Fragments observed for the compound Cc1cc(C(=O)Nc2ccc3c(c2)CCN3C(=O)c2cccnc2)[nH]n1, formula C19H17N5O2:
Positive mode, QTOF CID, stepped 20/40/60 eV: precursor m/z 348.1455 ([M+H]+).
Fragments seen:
-----
109.0400 ... 100
240.1141 ... 46
348.1461 ... 41
108.0446 ... 8
133.0764 ... 7
134.0839 ... 7
106.0291 ... 4
330.1349 ... 3
78.0339 ... 3
223.0902 ... 2
-----
Ion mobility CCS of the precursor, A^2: 179.8
